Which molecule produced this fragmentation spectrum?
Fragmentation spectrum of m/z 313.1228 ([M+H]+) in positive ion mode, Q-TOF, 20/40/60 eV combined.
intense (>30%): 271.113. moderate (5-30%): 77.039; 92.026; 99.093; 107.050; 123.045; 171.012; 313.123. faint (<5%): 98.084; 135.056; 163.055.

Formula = C14H20N2O4S
Smiles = COc1ccc(S(=O)(=O)N2CCCN(C(C)=O)CC2)cc1
Name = 1-[4-(4-methoxybenzenesulfonyl)-1,4-diazepan-1-yl]ethan-1-one
